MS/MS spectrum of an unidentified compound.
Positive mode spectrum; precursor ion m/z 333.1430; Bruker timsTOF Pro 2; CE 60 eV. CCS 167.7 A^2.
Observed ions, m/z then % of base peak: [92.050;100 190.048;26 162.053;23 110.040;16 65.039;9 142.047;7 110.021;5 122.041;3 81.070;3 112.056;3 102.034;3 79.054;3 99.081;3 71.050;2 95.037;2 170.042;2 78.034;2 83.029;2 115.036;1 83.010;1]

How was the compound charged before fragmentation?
[M+H]+
Can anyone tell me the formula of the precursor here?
C15H20F3N2O3+
Label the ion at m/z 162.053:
C7H7F3N+
What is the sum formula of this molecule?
C15H19F3N2O3
double_bond_equivalents:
6
Moieties:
amide, pyridine, trifluoromethyl
Compound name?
2-methyl-N-{[2-(2,2,2-trifluoroethoxy)pyridin-3-yl]methyl}oxane-3-carboxamide
Predicted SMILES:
CC1OCCCC1C(=O)NCc1cccnc1OCC(F)(F)F
